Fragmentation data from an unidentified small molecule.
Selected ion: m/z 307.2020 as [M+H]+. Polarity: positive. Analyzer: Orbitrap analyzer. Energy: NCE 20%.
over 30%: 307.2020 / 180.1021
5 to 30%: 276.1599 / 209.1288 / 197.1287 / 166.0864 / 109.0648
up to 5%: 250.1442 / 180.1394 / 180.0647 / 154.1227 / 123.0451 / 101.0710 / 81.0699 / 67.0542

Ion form [M+H]+; neutral M computed as 307.2020 - 1.0073 = 306.1947.
Considering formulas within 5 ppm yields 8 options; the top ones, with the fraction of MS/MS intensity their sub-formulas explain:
C10H26N8OS -1.0 ppm, 17%
C17H26N2O3 +1.2 ppm, 99%
C15H28F2N2S +2.0 ppm, 10%
C11H27N6O2P +4.6 ppm, 21%
Consensus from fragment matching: C17H26N2O3 (+1.2 ppm error, RDBE 6).
Going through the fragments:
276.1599 C16H22NO3+, loss of methylamine (CH5N)
209.1288 C11H17N2O2+, loss of C6H10O
197.1287 C10H17N2O2+, loss of C7H10O
180.1021 C10H14NO2+, loss of C7H13NO
166.0864 C9H12NO2+, loss of C8H15NO
109.0648 C7H9O+, loss of C10H18N2O2
Record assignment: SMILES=C1CN(C(=O)c2ccc(CC)o2)CCN(C)C12CCOCC2; formula=C17H26N2O3
